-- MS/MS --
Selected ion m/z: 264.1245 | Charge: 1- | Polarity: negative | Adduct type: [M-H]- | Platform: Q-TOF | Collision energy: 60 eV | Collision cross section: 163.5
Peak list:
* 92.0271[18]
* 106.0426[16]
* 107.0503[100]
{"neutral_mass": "265.1314", "formula": "C14H19NO4", "smiles": "C(=O)(COC(=O)c1ccc(C)cc1O)NC(C)(C)C", "name": "(tert-butylcarbamoyl)methyl 2-hydroxy-4-methylbenzoate"}
